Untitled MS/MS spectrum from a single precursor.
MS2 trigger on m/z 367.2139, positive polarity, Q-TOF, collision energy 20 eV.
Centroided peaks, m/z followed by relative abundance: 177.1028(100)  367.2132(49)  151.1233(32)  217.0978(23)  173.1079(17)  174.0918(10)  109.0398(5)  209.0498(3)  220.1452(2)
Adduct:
[M+H]+
What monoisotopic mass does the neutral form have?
366.2056
Which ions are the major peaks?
217.0978 C12H13N2O2+, 177.1028 C10H13N2O+, 151.1233 C9H15N2+
Which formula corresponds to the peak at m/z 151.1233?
C9H15N2+
Formula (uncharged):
C21H26N4O2
Substructures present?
amide; lactam; benzene ring; pyrazole
Can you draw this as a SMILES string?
Cc1c(C(=O)NCCN2CCc3ccccc3C2=O)cnn1C1CCCC1
